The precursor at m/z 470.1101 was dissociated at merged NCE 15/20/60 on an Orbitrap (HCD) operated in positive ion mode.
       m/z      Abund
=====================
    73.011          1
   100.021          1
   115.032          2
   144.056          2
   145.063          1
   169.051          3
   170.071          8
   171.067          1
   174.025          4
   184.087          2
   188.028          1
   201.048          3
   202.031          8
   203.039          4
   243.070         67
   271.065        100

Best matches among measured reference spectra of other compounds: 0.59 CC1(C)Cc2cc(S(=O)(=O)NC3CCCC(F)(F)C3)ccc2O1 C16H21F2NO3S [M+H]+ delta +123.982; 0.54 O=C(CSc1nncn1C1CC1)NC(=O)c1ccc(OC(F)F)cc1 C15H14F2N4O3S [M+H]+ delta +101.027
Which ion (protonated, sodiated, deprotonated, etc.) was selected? [M+H]+
Monoisotopic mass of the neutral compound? 469.1031
Formulas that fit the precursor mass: C25H19N5OS2 (-0.6 ppm), C14H28ClNO12S (+1.6 ppm), C11H17ClF5N9O4 (+3.4 ppm), C26H22Cl2FNO2 (+3.5 ppm), C20H14F3N9S (-3.6 ppm); 175 CHNOPSFCl formulas within 5 ppm
Formula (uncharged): C25H19N5OS2
Assign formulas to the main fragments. 271.065 C13H11N4OS+, 243.070 C12H11N4S+, 203.039 C9H7N4S+, 202.031 C9H6N4S+
Q: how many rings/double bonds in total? 19
What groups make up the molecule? amide; thioether; benzene ring; indole
Please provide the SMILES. C(CC)(Sc1nnc2c(n1)[nH]c1ccccc12)C(=O)N1c2ccccc2Sc2ccccc21
Give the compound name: inauhzin
